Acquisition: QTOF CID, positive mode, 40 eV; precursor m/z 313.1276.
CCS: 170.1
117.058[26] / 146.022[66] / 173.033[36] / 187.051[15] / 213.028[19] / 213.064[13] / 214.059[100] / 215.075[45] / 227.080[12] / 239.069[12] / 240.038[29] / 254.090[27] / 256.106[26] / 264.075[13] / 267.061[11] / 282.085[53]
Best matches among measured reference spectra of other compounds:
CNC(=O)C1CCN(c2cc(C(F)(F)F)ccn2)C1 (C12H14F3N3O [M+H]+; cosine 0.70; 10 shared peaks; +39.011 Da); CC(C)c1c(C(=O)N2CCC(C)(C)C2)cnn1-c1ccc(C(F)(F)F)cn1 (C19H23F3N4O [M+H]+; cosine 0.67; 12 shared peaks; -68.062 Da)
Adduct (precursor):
[M+H]+
Formulas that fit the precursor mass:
C16H19ClF2N2 (-0.5 ppm), C14H15F3N4O (+1.7 ppm), C11H16F4N4O2 (-2.0 ppm); 43 CHNOPSFCl formulas within 10 ppm
Candidate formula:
C14H15F3N4O
What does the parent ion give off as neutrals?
CH5N (methylamine) to 282.085
Report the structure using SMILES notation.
CNC(=O)c1cnn(-c2ccc(C(F)(F)F)cn2)c1C(C)C
